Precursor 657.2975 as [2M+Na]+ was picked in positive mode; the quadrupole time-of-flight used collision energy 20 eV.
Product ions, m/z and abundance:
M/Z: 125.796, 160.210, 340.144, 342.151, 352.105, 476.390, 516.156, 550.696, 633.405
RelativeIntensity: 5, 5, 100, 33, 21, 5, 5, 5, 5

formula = C17H20FN3O2
